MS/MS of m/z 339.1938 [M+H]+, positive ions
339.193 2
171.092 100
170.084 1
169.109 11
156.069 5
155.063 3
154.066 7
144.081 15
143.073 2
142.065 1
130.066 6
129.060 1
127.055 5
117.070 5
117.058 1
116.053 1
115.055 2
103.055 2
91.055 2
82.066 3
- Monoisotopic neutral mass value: 338.1855
- Composition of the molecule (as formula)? C18H22N6O
- Identify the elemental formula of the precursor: C18H23N6O+
- Fragment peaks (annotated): 171.092 C11H11N2+, 169.109 C7H13N4O+, 156.069 C10H8N2+, 154.066 C11H8N+
- Any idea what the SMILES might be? Cc1cccc(-c2[nH]ncc2CN2CCC(O)(Cn3ccnn3)C2)c1
- MS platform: Bruker timsTOF Pro 2
- Collision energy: 20/40/60 eV combined
- Collision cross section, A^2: 179.2
